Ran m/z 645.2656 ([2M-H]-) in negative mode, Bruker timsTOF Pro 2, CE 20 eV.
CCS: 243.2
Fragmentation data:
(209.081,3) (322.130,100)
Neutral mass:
323.1369
What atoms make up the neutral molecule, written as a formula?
C16H21NO6
Putative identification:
4-[3-(3,4-dimethoxyphenyl)propanoyl]morpholine-3-carboxylic acid
In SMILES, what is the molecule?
COc1ccc(CCC(=O)N2CCOCC2C(=O)O)cc1OC
